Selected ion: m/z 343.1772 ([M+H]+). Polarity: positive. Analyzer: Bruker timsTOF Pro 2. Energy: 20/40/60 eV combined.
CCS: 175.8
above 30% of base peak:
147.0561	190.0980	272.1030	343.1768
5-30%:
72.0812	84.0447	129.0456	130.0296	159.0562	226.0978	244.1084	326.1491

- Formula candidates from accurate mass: C11H22N10OS (+0.1 ppm), C18H22N4O3 (+2.1 ppm), C10H27ClN8OS (-5.2 ppm), C13H22F4N4O2 (+5.9 ppm); 47 CHNOPSFCl formulas within 10 ppm
- Molecular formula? C18H22N4O3
- Proposed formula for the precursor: C18H23N4O3+
- What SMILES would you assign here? CC(C)N1CC(C(=O)N(C)Cc2nc3ccccc3c(=O)[nH]2)CC1=O
